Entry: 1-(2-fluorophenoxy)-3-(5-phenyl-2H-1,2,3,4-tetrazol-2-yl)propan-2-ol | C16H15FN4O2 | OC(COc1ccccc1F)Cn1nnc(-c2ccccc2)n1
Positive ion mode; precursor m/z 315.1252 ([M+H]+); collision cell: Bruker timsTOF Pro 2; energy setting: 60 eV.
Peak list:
S (30-100%): 77.038 90.046 95.029 104.049. M (5-30%): 65.038 75.023 89.039 91.054 92.050 93.033 97.045 103.055 109.045 112.031 113.040 119.061 147.067. W (0-5%): 74.015 83.028 125.040.
CCS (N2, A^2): 169.6
